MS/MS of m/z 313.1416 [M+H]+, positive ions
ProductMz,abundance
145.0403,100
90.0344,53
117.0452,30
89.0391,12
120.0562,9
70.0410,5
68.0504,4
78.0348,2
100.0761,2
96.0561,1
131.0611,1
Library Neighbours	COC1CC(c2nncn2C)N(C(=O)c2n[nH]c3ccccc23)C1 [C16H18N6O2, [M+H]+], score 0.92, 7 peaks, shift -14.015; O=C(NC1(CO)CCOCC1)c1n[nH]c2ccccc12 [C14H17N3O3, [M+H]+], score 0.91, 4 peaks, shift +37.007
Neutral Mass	312.1335
Candidate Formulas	C15H16N6O2 (+2.7 ppm), C14H26ClFO2S (+5.5 ppm), C17H25ClOS (+9.2 ppm); 44 CHNOPSFCl formulas within 10 ppm
Formula	C15H16N6O2
Smiles	COC1CC(c2ncn[nH]2)N(C(=O)c2n[nH]c3ccccc23)C1
Instrument	Bruker timsTOF Pro 2
Collision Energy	60 eV
Ccs	171.7
